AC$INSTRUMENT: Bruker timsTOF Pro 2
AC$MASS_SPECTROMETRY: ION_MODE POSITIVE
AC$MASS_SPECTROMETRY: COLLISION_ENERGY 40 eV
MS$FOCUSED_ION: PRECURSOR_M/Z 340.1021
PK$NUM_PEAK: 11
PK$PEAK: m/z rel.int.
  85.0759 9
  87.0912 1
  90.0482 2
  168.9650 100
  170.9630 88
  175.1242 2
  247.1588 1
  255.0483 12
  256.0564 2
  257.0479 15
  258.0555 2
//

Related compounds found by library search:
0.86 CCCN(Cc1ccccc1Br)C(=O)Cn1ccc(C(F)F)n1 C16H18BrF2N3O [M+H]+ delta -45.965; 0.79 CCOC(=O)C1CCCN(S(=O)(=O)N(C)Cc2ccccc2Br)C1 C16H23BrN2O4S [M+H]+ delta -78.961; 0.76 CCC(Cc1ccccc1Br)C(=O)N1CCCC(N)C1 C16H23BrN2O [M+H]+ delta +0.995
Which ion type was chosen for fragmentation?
[M+H]+
Candidate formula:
C15H22BrN3O
Precursor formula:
C15H23BrN3O+
Major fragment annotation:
255.0483 C11H16BrN2+; 168.9650 C7H6Br+; 85.0759 C4H9N2+
2D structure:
CCC(N)C(=O)N1CCN(Cc2ccc(Br)cc2)CC1
Structure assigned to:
(2R)-2-amino-1-{4-[(4-bromophenyl)methyl]piperazin-1-yl}butan-1-one
